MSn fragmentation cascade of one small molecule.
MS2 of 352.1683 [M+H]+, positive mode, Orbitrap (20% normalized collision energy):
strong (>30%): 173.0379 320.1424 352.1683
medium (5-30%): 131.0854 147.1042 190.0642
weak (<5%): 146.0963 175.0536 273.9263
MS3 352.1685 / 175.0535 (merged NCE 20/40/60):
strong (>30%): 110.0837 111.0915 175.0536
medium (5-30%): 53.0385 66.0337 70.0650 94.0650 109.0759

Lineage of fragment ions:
C17H26N3O3S+, minus C11H15NO gives C6H11N2O2S+
1. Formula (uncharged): C17H25N3O3S
2. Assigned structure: CCC(CNS(=O)(=O)c1c(C)nn(C)c1C)(OC)c1ccccc1
